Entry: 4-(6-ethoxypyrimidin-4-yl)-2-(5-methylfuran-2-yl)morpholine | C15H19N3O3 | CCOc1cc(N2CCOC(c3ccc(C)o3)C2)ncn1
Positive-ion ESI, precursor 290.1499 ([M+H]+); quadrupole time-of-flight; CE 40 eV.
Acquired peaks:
mz,intensity
138.0665,100
180.0771,82
94.0293,63
262.1191,43
166.0615,36
83.0498,29
174.0658,27
111.0556,22
152.0804,22
110.0719,22
124.0515,18
121.0402,17
162.0668,16
218.0905,15
138.0303,14
190.0882,11
68.0137,9
71.0609,9
CCS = 168.6
